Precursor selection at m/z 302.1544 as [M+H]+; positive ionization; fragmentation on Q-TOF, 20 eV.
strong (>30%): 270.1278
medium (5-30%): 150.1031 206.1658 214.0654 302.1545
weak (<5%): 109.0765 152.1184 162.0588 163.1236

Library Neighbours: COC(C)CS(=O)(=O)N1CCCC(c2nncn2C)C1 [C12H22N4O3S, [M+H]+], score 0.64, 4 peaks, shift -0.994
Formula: C13H23N3O3S
Fragments: 270.1278 C12H20N3O2S+, 214.0654 C8H12N3O2S+, 150.1031 C8H12N3+, 109.0765 C6H9N2+
Groups: methoxy; sulfonamide; pyrazole
Smiles: COC(C)(C)CS(=O)(=O)N1CCCc2c(cnn2C)C1
